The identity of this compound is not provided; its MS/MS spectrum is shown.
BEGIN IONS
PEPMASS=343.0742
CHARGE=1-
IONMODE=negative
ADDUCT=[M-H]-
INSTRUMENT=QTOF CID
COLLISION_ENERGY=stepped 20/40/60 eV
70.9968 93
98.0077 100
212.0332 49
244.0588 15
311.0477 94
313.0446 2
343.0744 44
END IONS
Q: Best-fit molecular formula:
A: C15H15F3N2O2S
Q: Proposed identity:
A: N-{2-methoxy-1-[3-(trifluoromethyl)phenyl]ethyl}-4-methyl-1,3-thiazole-5-carboxamide
Q: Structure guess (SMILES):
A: COCC(NC(=O)c1scnc1C)c1cccc(C(F)(F)F)c1
